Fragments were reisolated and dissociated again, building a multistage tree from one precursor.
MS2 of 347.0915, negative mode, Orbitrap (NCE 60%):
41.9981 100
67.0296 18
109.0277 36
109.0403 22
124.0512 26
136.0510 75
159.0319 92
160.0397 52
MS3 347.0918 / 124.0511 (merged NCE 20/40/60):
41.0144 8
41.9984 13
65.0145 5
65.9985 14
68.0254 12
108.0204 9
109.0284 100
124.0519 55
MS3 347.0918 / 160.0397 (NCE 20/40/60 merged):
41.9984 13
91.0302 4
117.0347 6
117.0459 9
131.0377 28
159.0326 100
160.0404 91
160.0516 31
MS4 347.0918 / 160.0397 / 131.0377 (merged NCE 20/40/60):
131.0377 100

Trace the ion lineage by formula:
C16H16ClN4O3-, minus C11H10ClNO2 gives C5H6N3O-
C16H16ClN4O3-, minus C7H10ClN3O gives C9H6NO2-, minus CHO gives C8H5NO-
{"adduct": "[M-H]-", "formula": "C16H17ClN4O3", "smiles": "COc1cc(N2CCN(C(=O)c3cc(O)ccc3Cl)CC2)ncn1"}
